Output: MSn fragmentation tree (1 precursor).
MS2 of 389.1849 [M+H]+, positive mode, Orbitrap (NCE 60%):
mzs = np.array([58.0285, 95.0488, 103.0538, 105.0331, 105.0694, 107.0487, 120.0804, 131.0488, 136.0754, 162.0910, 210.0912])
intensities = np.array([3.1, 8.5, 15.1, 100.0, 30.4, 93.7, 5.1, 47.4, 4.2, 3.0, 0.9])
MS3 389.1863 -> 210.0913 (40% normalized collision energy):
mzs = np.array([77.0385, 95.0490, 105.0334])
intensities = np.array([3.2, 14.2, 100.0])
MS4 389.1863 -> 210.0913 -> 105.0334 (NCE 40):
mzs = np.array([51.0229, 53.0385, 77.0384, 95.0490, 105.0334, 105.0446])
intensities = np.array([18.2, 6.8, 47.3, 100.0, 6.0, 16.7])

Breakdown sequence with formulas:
C24H25N2O3+ -(C10H13NO2)-> C14H12NO+ -(C7H7N)-> C7H5O+
FORMULA: C24H24N2O3
SMILES: CN(Cc1ccc(O)cc1)C(=O)CC(NC(=O)c1ccccc1)c1ccccc1
